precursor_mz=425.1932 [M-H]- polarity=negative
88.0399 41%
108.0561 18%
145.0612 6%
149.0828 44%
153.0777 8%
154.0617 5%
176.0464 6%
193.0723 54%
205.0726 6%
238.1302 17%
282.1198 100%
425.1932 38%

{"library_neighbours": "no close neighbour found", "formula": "C21H26N6O4", "precursor_ion": "C21H25N6O4-", "fragments": "282.1198 C11H16N5O4-, 193.0723 C8H9N4O2-, 149.0828 C7H9N4-, 108.0561 C5H6N3-, 88.0399 C3H6NO2-", "groups": "carboxylic acid; amide; primary amine; benzene ring; indole; imidazole", "smiles": "[nH]1cncc1CC(N)C(=O)NC(Cc1c(C)[nH]c2ccccc12)C(=O)NC(C)C(=O)O", "name": "His-[D-2-ME-Trp]-Ala", "instrument": "Orbitrap ID-X", "collision_energy": "NCE 30"}
